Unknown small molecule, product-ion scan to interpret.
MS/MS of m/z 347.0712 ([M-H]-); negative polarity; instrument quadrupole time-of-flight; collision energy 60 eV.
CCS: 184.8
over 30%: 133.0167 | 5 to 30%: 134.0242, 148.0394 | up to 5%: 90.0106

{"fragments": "148.0394 C8H6NO2-; 134.0242 C7H4NO2-; 133.0167 C7H3NO2-", "formula": "C16H16N2O5S", "name": "3-methoxy-4-[2-(oxolan-2-yl)-1,3-thiazole-5-amido]benzoic acid", "smiles": "OC(=O)c1ccc(NC(=O)c2cnc(C3CCCO3)s2)c(OC)c1"}
